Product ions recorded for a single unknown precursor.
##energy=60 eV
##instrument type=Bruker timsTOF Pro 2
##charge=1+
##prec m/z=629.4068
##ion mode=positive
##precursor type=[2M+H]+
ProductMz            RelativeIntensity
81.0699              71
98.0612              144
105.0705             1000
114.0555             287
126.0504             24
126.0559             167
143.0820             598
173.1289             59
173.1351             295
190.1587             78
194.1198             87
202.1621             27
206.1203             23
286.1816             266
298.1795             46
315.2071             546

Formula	C19H26N2O2
Groups	amide; lactam; benzene ring
Smiles	Cc1cccc(C2(CNC(=O)C3CCC(=O)NC3)CCCC2)c1
